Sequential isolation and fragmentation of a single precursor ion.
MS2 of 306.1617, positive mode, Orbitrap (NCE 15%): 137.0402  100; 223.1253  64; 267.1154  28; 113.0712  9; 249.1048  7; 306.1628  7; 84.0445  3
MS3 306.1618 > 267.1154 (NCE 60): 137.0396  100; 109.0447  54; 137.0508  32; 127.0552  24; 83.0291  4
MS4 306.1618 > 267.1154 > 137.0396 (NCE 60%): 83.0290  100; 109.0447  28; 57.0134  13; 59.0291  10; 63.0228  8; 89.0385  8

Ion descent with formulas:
C16H21FN3O2+ -(H7O2)-> C16H14FN3+
{"adduct": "[M+H]+", "formula": "C16H20FN3O2", "name": "N-cyclopropyl-4-(3-fluoro-4-methylbenzoyl)piperazine-1-carboxamide", "smiles": "Cc1ccc(C(=O)N2CCN(C(=O)NC3CC3)CC2)cc1F"}
